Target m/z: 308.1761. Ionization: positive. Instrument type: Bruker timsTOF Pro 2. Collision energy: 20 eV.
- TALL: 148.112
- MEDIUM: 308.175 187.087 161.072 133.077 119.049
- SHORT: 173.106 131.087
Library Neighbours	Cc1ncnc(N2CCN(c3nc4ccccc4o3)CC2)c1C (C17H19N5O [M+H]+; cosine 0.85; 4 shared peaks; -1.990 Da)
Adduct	[M+H]+
Formula	C19H21N3O
Fragments	187.087 C11H11N2O+, 161.072 C9H9N2O+, 148.112 C10H14N+, 133.077 C8H9N2+
Rdbe	11
Smiles	c1(C)ccc(C)c(NC(C)c2nnc(-c3ccc(C)cc3)o2)c1
